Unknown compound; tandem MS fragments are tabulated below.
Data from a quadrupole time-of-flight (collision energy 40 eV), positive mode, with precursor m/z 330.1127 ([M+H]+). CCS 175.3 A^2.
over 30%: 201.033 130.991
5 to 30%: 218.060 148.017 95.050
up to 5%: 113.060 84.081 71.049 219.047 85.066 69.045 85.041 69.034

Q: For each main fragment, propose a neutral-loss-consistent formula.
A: 218.060 C7H12N3O3S+; 201.033 C7H9N2O3S+; 148.017 C3H6N3O2S+; 130.991 C3H3N2O2S+; 95.050 C6H7O+
Q: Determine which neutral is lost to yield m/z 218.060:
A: C6H8O2
Q: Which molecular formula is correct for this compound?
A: C13H19N3O5S
Q: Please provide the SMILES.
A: N(C(CC(=C)C)C(=O)O)S(=O)(=O)c1cnn(C2CCOC2)c1
